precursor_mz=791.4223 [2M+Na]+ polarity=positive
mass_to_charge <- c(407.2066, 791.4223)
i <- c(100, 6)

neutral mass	384.2161
formula	C21H28N4O3
instrument	Bruker timsTOF Pro 2
collision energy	20/40/60 eV combined
ccs	266.3
